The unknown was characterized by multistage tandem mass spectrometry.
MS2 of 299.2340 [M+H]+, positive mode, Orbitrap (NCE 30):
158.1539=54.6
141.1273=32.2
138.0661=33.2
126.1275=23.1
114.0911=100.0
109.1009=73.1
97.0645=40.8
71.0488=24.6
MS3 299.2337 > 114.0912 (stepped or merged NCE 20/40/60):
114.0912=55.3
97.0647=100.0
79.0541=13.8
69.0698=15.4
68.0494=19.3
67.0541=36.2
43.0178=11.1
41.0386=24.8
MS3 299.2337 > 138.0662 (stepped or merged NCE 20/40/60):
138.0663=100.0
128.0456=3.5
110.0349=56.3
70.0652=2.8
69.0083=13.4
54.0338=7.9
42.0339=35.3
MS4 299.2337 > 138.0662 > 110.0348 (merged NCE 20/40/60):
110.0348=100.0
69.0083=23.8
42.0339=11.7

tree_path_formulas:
C16H31N2O3+ -(C10H19NO2)-> C6H12NO+
What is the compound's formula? C16H30N2O3
What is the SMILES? CCC1(CC)C(NC(=O)C(N)C2CCOCC2)CC1OC
